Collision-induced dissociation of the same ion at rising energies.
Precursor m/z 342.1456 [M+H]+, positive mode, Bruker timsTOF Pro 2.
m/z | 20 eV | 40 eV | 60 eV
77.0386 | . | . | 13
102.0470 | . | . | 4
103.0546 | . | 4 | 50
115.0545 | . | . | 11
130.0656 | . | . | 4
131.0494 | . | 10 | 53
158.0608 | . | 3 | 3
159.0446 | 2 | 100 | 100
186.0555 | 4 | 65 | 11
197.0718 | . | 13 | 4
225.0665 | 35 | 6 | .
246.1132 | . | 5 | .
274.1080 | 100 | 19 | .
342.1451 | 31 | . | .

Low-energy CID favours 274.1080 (C15H16NO4+), whereas high-energy CID favours 159.0446 (C10H7O2+).
Q: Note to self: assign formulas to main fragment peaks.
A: 274.1080 C15H16NO4+; 225.0665 C13H9N2O2+; 197.0718 C12H9N2O+; 186.0555 C11H8NO2+; 159.0446 C10H7O2+; 131.0494 C9H7O+; 115.0545 C9H7+; 103.0546 C8H7+
Q: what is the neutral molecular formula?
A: C18H19N3O4
Q: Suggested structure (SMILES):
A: COCC1(O)CN(C(=O)c2oc3ccccc3c2Cn2cccn2)C1
